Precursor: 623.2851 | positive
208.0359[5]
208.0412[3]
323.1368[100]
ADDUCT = [2M+Na]+
FORMULA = C17H20N2O3
SMILES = CN(CC1CC(O)C1)C(=O)Cc1cc2ccccc2[nH]c1=O
INSTRUMENT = Bruker timsTOF Pro 2
COLLISION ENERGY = 60 eV
CCS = 231.3
